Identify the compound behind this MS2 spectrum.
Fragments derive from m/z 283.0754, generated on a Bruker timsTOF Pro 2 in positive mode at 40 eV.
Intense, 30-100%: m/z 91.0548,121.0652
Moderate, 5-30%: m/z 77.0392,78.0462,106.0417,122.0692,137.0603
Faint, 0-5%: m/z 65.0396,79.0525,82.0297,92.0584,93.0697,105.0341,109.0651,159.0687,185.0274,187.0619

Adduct [M+H]+ -> M = 283.0754 - 1.0073 = 282.0681 Da
Elemental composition C12H14N2O4S (+2.5 ppm, RDBE 7), picked from 44 formulas within 10 ppm.
Major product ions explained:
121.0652 C8H9O+, loss of C4H6N2O3S
106.0417 C7H6O+, loss of C5H9N2O3S
91.0548 C7H7+, loss of C5H8N2O4S
77.0392 C6H5+, loss of C6H10N2O4S; phenyl
Formula C12H14N2O4S - structure COc1ccc(S(=O)(=O)NCc2cocn2)c(C)c1.
